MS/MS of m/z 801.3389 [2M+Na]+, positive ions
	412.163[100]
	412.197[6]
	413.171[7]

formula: C23H23N3O3
fragments: 412.163 C23H23N3NaO3+
instrument: Bruker timsTOF Pro 2
collision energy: 40 eV
ccs: 277.3
